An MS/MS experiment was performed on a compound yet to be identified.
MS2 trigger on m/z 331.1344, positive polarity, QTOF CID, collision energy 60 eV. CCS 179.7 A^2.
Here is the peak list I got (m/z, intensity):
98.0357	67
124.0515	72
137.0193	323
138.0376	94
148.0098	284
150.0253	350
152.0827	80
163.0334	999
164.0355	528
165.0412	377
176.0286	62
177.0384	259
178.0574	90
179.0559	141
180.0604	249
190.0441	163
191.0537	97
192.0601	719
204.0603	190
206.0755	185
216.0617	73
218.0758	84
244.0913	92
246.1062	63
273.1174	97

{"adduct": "[M+H]+", "neutral_mass": "330.1263", "precursor_ion": "C15H19N6OS+", "fragments": "192.0601 C9H10N3S+, 163.0334 C8H7N2S+, 150.0253 C7H6N2S+", "formula": "C15H18N6OS", "rdbe": "10", "groups": "aniline nitrogen, piperidine, thiophene, pyrimidine", "smiles": "CCc1cc2c(N3CCC(c4nc(=O)[nH][nH]4)CC3)ncnc2s1"}
